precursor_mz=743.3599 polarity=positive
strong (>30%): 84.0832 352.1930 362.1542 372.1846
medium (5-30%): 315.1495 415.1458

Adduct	[2M+H]+
Formula	C19H22FN5O2
Smiles	Cc1c(CNC(=O)c2nnn(C3CCNCC3)c2C)oc2ccc(F)cc12
Instrument	Bruker timsTOF Pro 2
Collision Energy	20/40/60 eV combined
Ccs	262.7
